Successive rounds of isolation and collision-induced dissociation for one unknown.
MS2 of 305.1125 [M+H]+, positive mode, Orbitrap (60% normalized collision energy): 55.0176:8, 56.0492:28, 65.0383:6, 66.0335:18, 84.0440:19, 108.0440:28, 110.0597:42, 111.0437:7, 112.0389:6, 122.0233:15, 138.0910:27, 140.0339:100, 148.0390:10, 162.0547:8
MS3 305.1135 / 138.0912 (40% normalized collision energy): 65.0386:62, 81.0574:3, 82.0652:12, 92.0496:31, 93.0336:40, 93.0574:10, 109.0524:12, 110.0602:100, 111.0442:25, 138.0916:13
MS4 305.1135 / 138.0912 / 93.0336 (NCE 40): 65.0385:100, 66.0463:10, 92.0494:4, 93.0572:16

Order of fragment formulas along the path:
C15H17N2O5+, minus C7H5NO4 gives C8H12NO+, minus C2H7N gives C6H5O+
From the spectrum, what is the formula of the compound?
C15H16N2O5
Write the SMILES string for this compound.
CCOc1ccc(NC(=O)CCc2ocnc2C(=O)O)cc1
